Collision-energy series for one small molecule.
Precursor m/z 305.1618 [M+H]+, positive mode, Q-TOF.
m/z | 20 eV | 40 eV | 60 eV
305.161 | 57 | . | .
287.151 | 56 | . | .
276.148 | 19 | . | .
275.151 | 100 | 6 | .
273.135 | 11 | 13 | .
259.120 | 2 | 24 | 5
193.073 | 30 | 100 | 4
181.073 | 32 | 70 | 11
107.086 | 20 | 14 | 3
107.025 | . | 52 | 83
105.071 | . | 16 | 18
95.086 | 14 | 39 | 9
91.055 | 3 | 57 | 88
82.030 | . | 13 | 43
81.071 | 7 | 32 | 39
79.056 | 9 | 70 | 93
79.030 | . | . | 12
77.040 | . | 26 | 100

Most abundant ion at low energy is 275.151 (C14H19N4O2+); at high energy it is 77.040 (C6H5+).
{"fragments": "287.151 C15H19N4O2+, 275.151 C14H19N4O2+, 273.135 C14H17N4O2+, 259.120 C13H15N4O2+, 193.073 C8H9N4O2+, 181.073 C7H9N4O2+, 107.086 C8H11+, 107.025 C5H3N2O+", "formula": "C15H20N4O3", "name": "1,3-dimethyl-6-{8-oxa-1-azaspiro[4.5]decan-1-yl}-2,4-dioxo-1,2,3,4-tetrahydropyrimidine-5-carbonitrile", "smiles": "Cn1c(N2CCCC23CCOCC3)c(C#N)c(=O)n(C)c1=O"}
